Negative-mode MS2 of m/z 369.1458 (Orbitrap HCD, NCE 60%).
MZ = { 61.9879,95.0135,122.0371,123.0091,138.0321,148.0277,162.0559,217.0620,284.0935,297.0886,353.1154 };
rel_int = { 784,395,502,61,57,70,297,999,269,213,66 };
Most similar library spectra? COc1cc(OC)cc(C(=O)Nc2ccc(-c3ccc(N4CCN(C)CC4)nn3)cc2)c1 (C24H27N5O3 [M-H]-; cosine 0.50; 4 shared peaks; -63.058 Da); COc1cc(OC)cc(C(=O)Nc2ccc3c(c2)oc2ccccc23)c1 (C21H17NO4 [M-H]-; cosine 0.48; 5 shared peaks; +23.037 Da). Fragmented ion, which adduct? [M-H]-. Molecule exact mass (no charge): 370.1529. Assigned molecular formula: C20H22N2O5. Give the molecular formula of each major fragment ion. 353.1154 C19H17N2O5-; 297.0886 C16H13N2O4-; 284.0935 C16H14NO4-; 217.0620 C11H9N2O3-; 162.0559 C9H8NO2-; 122.0371 C7H6O2-. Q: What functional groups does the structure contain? amide, lactam, methoxy, benzene ring. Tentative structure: c1cc(N2CCCC2=O)c(OC)cc1NC(=O)c1cc(OC)cc(OC)c1.
